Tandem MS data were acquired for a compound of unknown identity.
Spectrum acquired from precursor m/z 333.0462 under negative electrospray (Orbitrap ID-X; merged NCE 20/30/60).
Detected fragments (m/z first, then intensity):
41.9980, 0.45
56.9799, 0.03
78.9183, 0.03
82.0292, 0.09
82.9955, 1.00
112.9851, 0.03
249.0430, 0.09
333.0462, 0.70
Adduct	[M-H]-
Neutral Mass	334.0543
Formula	C16H15ClN2O2S
Groups	amide; lactam; benzene ring; thiophene; aryl chloride
Smiles	O=C(NCC1CC(=O)N(c2ccc(Cl)cc2)C1)c1cccs1
